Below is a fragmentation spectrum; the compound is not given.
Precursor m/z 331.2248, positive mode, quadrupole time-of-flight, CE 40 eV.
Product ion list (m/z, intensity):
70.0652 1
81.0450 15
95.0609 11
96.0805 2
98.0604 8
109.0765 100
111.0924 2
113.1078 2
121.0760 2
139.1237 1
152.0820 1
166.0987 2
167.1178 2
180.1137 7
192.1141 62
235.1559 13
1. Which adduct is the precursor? [M+H]+
2. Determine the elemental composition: C17H26N6O
3. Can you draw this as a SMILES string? CCn1ccnc1CN1CCCN(C(=O)C(C)n2cccn2)CC1
4. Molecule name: 1-{4-[(1-ethyl-1H-imidazol-2-yl)methyl]-1,4-diazepan-1-yl}-2-(1H-pyrazol-1-yl)propan-1-one
